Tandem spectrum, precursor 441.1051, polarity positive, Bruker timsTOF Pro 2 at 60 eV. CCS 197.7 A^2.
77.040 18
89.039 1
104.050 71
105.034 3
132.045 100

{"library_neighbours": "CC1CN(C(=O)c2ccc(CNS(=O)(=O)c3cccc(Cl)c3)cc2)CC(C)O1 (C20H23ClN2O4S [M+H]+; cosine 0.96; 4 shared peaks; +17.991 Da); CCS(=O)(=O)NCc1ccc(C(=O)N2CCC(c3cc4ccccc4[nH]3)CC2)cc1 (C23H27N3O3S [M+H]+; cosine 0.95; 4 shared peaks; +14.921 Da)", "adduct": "[M+H]+", "formula": "C20H22ClFN2O4S", "precursor_ion": "C20H23ClFN2O4S+", "diagnostic_ions": "105.034 = benzoyl", "smiles": "c1cc(S(=O)(=O)NCc2ccc(C(=O)N3CC(C)OC(C)C3)cc2)cc(Cl)c1F"}
